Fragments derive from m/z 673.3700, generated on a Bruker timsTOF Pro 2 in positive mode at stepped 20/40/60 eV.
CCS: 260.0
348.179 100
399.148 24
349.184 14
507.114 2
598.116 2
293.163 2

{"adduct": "[2M+Na]+", "formula": "C18H23N5O", "fragments": "348.179 C18H23N5NaO+", "groups": "amide; tertiary amine; benzene ring; pyrrolidine", "smiles": "CN1CCCC1C(=O)N(Cc1ccc(-n2cncn2)cc1)C1CC1"}
